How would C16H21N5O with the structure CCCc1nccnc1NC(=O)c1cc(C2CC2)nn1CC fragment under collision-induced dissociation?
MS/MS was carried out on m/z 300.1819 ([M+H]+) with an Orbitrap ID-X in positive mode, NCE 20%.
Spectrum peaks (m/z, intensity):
big peaks (over 30%): 137.1073, 163.0866, 300.1819 | mid-size peaks (5 to 30%): 164.0818, 282.1716 | small peaks (up to 5%): 109.0759, 121.0759, 135.0917, 153.0658, 181.0972
